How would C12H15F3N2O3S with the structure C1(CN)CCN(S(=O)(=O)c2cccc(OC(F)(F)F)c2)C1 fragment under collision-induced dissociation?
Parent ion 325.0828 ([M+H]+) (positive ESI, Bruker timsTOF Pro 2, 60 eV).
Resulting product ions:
74.0157 8
75.0231 21
82.0655 12
92.0261 5
95.0295 100
123.0360 3
161.0215 17
189.0283 8
Ion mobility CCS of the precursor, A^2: 171.6
